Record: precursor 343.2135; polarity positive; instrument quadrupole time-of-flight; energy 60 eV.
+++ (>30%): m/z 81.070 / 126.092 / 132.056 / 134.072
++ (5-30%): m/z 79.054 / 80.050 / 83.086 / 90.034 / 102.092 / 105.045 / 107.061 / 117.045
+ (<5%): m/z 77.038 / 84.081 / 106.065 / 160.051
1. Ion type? [M+H]+
2. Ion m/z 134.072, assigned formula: C7H8N3+
3. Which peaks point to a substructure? 77.038 = phenyl
4. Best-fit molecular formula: C19H26N4O2
5. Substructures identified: amide; benzene ring; pyrazole
6. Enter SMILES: CC(C)(C)C(=O)NC1CCC(C(=O)Nc2ccc3c[nH]nc3c2)CC1
